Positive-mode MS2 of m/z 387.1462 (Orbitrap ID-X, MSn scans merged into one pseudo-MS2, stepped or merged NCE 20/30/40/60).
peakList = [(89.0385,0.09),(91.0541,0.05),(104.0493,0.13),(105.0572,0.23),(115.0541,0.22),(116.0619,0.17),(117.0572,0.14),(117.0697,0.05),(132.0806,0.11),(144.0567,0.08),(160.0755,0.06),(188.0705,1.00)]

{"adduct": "[M+H]+", "neutral_mass": "386.1397", "precursor_ion": "C21H24ClN2O3+", "formula": "C21H23ClN2O3", "groups": "amide; lactam; alcohol; benzene ring; aryl chloride", "smiles": "O=C1CCCc2cc(C(=O)N(CCCO)Cc3cccc(Cl)c3)ccc2N1", "name": "N-[(3-chlorophenyl)methyl]-N-(3-hydroxypropyl)-2-oxo-2,3,4,5-tetrahydro-1H-1-benzazepine-7-carboxamide"}
